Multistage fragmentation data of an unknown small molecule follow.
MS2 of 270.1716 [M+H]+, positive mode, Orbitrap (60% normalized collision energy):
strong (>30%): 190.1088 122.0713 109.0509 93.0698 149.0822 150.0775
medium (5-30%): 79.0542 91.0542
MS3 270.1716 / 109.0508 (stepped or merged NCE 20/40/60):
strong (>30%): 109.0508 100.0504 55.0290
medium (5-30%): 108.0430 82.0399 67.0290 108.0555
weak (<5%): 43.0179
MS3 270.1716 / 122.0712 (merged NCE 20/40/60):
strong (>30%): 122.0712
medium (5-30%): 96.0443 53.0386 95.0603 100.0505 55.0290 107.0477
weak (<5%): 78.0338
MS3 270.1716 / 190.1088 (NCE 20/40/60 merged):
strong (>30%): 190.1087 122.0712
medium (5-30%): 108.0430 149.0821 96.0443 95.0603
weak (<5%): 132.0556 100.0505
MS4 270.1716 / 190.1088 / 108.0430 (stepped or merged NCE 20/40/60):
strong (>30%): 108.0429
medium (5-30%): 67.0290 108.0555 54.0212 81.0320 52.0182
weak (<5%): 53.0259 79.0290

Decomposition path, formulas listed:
C15H20N5+, minus C6H8 gives C9H12N5+
- State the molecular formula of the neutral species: C15H19N5
- SMILES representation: Cc1nc(NCC2CC3C=CC2CC3)cc2nncn12
